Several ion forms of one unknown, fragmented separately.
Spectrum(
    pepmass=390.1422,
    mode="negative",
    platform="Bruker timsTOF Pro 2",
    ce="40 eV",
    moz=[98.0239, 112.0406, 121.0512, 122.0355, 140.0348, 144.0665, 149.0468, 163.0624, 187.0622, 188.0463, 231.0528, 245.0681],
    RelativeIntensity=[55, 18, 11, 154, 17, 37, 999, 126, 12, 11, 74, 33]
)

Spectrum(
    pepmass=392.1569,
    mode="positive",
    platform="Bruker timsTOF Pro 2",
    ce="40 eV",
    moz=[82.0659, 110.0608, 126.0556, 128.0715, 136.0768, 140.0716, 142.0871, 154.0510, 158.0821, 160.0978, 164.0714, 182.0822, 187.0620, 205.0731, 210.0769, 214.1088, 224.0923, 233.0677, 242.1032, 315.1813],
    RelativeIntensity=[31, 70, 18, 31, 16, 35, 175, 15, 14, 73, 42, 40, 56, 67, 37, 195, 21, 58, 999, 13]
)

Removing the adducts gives 391.1495 from 390.1422 as [M-H]-, 391.1496 from 392.1569 as [M+H]+.
formula	C17H21N5O6
fragments	from the [M+H]+ precursor, 242.1032 C12H12N5O+; 205.0731 C9H9N4O2+; 160.0978 C7H14NO3+; 142.0871 C7H12NO2+; 110.0608 C6H8NO+
smiles	COC(=O)C1CC(O)CN(C(=O)CCC(=O)Nc2ccc3[nH]c(=O)[nH]c3n2)C1
